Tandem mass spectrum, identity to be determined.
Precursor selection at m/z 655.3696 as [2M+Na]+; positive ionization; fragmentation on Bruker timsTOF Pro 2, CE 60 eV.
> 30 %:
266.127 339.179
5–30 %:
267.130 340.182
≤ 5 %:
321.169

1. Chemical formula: C17H24N4O2
2. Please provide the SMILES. CNC(=O)CC1(O)CCCN(Cc2cn3cccc(C)c3n2)C1
